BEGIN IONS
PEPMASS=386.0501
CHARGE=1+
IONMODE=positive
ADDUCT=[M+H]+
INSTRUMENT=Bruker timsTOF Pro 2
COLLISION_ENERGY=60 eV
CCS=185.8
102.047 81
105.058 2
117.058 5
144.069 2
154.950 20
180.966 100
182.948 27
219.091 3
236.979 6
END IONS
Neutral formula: C18H16BrN3O2
Translate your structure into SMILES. CNC(=O)c1cccc(NCc2ncc(-c3cccc(Br)c3)o2)c1
